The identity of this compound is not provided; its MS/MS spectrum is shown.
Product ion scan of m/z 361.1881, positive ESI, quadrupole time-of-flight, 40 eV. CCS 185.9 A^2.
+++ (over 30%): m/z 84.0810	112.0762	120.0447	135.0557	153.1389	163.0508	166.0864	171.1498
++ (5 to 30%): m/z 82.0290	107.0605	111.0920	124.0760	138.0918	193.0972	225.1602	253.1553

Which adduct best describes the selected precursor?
[M+H]+
Predicted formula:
C18H24N4O4
Suggested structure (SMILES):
CCCNC(=O)C1CCCN(C(=O)CCc2nc(-c3ccoc3)no2)C1
Name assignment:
1-{3-[3-(furan-3-yl)-1,2,4-oxadiazol-5-yl]propanoyl}-N-propylpiperidine-3-carboxamide
